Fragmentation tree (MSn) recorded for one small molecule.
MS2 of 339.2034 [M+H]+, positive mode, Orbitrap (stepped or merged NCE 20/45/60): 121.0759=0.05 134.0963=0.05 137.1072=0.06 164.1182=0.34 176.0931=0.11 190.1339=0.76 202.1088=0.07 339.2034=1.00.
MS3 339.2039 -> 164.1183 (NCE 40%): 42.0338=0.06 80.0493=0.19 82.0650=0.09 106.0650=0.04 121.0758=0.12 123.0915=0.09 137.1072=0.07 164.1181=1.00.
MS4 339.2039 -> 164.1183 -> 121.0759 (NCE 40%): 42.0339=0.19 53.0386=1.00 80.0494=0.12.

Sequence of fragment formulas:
C17H23N8+ -(C8H9N5)-> C9H14N3+ -(C2H5N)-> C7H9N2+
Formula	C17H22N8
Smiles	Cc1cc(N2CCN(c3nc(C)nc(C)c3C)CC2)n2ncnc2n1
